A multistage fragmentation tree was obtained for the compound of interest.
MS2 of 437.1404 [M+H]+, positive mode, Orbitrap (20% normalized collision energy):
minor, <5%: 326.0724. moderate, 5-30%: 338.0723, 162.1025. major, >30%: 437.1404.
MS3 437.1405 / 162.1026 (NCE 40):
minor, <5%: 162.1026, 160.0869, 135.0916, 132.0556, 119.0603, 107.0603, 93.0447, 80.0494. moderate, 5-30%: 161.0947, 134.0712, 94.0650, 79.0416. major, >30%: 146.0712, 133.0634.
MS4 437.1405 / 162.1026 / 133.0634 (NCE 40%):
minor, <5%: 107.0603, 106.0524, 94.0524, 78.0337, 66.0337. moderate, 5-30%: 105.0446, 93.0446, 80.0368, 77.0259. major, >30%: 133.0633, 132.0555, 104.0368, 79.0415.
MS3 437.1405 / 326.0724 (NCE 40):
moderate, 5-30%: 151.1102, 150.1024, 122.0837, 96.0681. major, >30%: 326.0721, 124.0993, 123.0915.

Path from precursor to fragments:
C20H26ClN4O3S+, minus C11H14ClNO3S gives C9H12N3+, minus C2H5 gives C7H7N3+
C20H26ClN4O3S+, minus C6H9NO gives C14H17ClN3O2S+
From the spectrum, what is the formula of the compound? C20H25ClN4O3S
Inferred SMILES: CCn1c(CNC(=O)C2CCC2)nc2c1CN(S(=O)(=O)c1ccc(Cl)cc1)CC2
